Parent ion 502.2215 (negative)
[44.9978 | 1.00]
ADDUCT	[M+HCOO]-
FORMULA	C24H32ClN5O2
RDBE	11
GROUPS	amide, alcohol, secondary amine, benzene ring, piperazine, pyrimidine, aryl chloride
SMILES	CC(C)NCC(C(=O)N1CCN(c2ncnc3c2C(C)CC3O)CC1)c1ccc(Cl)cc1
NAME	Ipatasertib
INSTRUMENT	Orbitrap ID-X
COLLISION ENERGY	60% (normalized)
